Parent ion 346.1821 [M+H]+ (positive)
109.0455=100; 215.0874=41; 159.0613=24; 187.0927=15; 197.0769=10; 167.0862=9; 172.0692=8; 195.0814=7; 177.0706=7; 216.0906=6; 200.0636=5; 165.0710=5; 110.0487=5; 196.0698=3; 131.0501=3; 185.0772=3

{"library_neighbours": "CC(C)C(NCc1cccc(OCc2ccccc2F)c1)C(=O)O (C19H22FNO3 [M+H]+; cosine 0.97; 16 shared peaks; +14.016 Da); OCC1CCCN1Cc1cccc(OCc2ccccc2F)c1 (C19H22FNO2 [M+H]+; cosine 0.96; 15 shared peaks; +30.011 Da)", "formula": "C20H24FNO3", "smiles": "OC1(CNCc2cccc(OCc3ccccc3F)c2)CCOCC1", "name": "4-{[({3-[(2-fluorophenyl)methoxy]phenyl}methyl)amino]methyl}oxan-4-ol", "instrument": "Bruker timsTOF Pro 2", "collision_energy": "40 eV", "ccs": "183.9"}
